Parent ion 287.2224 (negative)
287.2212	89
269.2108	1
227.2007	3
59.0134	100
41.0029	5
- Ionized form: [M-H]-
- How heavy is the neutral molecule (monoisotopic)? 288.2301
- What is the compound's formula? C16H32O4
- Assign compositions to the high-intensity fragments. 227.2007 C14H27O2-, 59.0134 C2H3O2-, 41.0029 C2HO-
- What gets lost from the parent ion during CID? C2H4O2 (acetic acid) to 227.2007
- What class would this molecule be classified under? Fatty acids and conjugates
- Write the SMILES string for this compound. CC(O)CCCCCCCCCCCC(O)CC(=O)O
- Any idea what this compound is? 3,15-dihydroxyhexadecanoic acid
- MS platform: Orbitrap ID-X
- Collision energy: NCE 20/30/60 merged
